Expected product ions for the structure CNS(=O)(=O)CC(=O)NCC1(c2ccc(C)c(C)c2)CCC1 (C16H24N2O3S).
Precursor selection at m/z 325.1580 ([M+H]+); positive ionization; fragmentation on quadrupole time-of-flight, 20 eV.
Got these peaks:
| m/z | rel. int. |
|---|---|
| 67.054 | 7 |
| 84.081 | 5 |
| 119.086 | 69 |
| 153.033 | 8 |
| 173.133 | 100 |
| 188.038 | 3 |
| 214.159 | 7 |
| 219.080 | 7 |
| 294.116 | 7 |
| 325.157 | 11 |
Ion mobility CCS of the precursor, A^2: 176.9
